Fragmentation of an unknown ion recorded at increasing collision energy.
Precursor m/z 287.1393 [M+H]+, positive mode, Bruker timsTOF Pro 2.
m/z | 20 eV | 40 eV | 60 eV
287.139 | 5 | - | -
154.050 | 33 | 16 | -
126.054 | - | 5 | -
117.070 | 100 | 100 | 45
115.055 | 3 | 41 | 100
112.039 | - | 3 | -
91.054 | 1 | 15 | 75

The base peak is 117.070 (C9H9+) when the collision energy is low and 115.055 (C9H7+) when it is high.
What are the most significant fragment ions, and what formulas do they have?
154.050 C7H8NO3+, 117.070 C9H9+, 115.055 C9H7+, 91.054 C7H7+
MolecularFormula:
C16H18N2O3
Putative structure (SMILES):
O=C(CCN1C(=O)CCC1=O)NCC=Cc1ccccc1
Proper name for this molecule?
3-(2,5-dioxopyrrolidin-1-yl)-N-(3-phenylprop-2-en-1-yl)propanamide
